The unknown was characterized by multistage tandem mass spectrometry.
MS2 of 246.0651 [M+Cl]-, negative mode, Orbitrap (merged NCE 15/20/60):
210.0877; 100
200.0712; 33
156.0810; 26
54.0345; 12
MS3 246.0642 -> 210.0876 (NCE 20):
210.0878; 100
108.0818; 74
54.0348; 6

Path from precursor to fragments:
C9H13ClN3O3- -(ClH)-> C9H12N3O3-
Question: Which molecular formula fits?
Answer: C9H13N3O3
Question: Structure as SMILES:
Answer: Cn1cc(C2OCCCC2C(=O)O)nn1
